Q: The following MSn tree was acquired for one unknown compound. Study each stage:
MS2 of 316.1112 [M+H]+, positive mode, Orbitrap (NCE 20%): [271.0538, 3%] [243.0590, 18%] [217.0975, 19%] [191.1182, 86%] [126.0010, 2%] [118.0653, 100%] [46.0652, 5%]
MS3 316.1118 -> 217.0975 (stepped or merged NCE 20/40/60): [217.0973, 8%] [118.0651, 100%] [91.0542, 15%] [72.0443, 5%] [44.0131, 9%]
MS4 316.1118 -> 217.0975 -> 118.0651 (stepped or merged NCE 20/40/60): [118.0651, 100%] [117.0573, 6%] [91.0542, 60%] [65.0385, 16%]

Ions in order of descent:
C16H18N3O2S+ -(C4H5NS)-> C12H13N2O2+ -(C4H5NO2)-> C8H8N+
1. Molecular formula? C16H17N3O2S
2. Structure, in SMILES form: CCNC(=O)C1Cc2ccccc2N1C(=O)Nc1cccs1
